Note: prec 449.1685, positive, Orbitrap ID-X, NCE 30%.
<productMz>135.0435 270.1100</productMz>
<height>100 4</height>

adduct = [M+H]+
neutral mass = 448.1610
formula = C23H23F3N2O4
precursor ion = C23H24F3N2O4+
fragments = 270.1100 C14H15F3NO+; 135.0435 C8H7O2+
smiles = CC1(C(=O)NCc2ccc3c(c2)OCO3)CCN(C(=O)c2ccccc2C(F)(F)F)CC1
name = N-[(2H-1,3-BENZODIOXOL-5-YL)METHYL]-4-METHYL-1-[2-(TRIFLUOROMETHYL)BENZOYL]PIPERIDINE-4-CARBOXAMIDE
